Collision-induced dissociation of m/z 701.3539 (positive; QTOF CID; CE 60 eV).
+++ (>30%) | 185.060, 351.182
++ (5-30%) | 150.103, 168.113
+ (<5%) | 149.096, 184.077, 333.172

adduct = [2M+H]+
formula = C20H22N4O2
groups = amide, methoxy, benzene ring
smiles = CCc1nnc2n1CC(NC(=O)c1cc3ccccc3cc1OC)CC2
